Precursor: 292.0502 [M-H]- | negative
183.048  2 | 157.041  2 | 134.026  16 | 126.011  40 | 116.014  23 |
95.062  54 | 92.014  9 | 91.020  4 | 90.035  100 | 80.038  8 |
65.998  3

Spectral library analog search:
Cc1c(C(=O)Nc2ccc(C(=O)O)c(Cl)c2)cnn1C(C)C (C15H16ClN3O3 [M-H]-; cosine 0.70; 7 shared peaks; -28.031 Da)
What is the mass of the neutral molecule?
293.0567
Give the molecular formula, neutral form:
C13H12ClN3O3
Lost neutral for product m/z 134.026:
C6H7ClN2O
Double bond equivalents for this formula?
9
Structure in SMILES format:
CCc1cc(C(=O)Nc2ccc(C(=O)O)c(Cl)c2)n[nH]1
Instrument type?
Bruker timsTOF Pro 2
Collision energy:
60 eV
CCS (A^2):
166.1
